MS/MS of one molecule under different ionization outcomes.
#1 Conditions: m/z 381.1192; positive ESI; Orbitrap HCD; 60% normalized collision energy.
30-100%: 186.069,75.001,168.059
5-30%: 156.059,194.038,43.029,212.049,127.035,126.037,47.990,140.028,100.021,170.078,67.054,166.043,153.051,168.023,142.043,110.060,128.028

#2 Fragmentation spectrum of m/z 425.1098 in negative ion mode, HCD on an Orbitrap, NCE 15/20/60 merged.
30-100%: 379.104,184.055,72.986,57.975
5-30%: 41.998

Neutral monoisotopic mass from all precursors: 380.1119 from 381.1192 as [M+H]+; 380.1116 from 425.1098 as [M+HCOO]-.
Formula: C17H18F2N4O2S
Fragments: from the [M+H]+ precursor, 194.038 C8H8N3OS+; 186.069 C7H12N3OS+; 168.059 C7H10N3S+; 156.059 C6H10N3S+; 43.029 CH3N2+
Smiles: O=C(Nc1nnc(C2CCOCC2)s1)NC1CC1c1c(F)cccc1F
